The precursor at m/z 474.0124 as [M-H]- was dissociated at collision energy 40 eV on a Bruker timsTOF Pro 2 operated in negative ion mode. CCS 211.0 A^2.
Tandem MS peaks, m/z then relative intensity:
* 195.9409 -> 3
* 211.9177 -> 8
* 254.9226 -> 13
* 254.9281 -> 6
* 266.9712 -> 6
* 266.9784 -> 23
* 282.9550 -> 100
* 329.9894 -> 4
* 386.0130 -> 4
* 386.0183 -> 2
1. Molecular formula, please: C20H18BrN3O4S
2. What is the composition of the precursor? C20H17BrN3O4S-
3. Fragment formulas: 282.9550 C10H8BrN2OS-; 254.9226 C8H4BrN2OS-
4. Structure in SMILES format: CCn1c(SC(C)C(=O)Nc2ccc3c(c2)OCO3)nc2ccc(Br)cc2c1=O
5. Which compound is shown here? N-(1,3-dioxaindan-5-yl)-2-[(6-bromo-3-ethyl-4-oxo-3,4-dihydroquinazolin-2-yl)sulfanyl]propanamide
